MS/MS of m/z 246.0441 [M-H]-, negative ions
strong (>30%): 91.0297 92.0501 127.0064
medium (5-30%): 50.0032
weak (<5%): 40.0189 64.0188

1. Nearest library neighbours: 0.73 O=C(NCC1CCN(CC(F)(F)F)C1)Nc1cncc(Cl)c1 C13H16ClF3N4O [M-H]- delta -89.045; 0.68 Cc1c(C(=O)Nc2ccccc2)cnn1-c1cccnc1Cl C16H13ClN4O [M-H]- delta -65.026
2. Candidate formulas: C12H10ClN3O (+0.6 ppm), C7H7F2N5O3 (-1.3 ppm), C6H11F2NO7 (+4.1 ppm); 11 CHNOPSFCl formulas within 5 ppm
3. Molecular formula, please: C12H10ClN3O
4. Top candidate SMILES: O=C(Nc1ccccc1)Nc1ccnc(Cl)c1
5. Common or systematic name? Forchlorfenuron
6. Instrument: Orbitrap ID-X
7. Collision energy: NCE 60
